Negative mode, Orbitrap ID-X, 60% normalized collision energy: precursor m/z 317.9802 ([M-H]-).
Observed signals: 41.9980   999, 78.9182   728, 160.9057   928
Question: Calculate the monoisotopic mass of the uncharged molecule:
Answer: 318.9878
Question: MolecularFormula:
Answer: C11H14BrNO3S
Question: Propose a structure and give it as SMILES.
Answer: c1(C(=O)NCC2(O)CCOCC2)cc(Br)cs1
